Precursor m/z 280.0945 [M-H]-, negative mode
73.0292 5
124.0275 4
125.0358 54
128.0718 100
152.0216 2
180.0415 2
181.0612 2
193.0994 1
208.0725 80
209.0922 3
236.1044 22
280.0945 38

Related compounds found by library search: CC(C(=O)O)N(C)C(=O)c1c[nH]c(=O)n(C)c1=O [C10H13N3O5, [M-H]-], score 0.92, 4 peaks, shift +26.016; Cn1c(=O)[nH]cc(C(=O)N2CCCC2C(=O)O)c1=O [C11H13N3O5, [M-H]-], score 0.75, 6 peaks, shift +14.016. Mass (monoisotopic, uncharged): 281.1012. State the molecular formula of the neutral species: C12H15N3O5. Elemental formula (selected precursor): C12H14N3O5-. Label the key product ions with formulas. 236.1044 C11H14N3O3-, 208.0725 C9H10N3O3-, 128.0718 C6H10NO2-, 125.0358 C5H5N2O2-, 73.0292 C3H5O2-. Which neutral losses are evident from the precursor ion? CO2 (carbon dioxide) to 236.1044. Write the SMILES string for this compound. CC(C(=O)O)N(C(=O)c1c[nH]c(=O)n(C)c1=O)C1CC1. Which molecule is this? 2-[N-cyclopropyl-1-(3-methyl-2,4-dioxo-1,2,3,4-tetrahydropyrimidin-5-yl)formamido]propanoic acid. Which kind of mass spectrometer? Bruker timsTOF Pro 2. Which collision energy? 20/40/60 eV combined. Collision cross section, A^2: 160.0.
